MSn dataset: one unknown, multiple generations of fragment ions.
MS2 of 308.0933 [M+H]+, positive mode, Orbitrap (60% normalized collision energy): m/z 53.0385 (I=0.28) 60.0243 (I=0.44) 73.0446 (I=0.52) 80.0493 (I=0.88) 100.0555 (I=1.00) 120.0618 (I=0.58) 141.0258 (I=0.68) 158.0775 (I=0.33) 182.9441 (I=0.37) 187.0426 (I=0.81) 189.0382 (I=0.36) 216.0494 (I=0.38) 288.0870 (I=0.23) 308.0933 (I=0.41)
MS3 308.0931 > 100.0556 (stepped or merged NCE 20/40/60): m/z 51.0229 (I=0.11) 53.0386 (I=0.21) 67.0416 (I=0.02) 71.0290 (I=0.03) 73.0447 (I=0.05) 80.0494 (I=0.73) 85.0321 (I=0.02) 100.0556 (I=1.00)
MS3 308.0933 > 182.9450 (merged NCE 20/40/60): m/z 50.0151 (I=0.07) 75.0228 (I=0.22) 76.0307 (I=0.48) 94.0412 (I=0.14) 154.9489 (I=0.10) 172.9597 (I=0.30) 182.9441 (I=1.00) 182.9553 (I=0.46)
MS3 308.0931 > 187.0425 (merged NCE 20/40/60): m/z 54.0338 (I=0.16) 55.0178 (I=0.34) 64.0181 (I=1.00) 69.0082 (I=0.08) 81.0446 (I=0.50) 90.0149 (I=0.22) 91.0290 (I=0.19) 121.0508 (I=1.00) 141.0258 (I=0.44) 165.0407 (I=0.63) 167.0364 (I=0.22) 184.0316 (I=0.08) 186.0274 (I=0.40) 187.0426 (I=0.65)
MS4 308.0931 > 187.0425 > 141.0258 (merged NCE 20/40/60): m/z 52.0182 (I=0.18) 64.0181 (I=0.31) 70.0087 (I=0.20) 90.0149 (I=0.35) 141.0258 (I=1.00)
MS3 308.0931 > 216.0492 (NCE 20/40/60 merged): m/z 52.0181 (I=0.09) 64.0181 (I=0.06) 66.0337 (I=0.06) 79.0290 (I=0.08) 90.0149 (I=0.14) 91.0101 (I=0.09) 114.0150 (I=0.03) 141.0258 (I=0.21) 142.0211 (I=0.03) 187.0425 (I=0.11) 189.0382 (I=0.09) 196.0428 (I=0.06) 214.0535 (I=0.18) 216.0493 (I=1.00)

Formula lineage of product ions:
C11H11F5N5+ -(C6H4F4N4)-> C5H7FN+
C11H11F5N5+ -(C4H6F2)-> C7H5F3N5+
{"formula": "C11H10F5N5", "smiles": "C1(F)(F)CCN(c2ccc3nnc(C(F)(F)F)n3n2)CC1"}
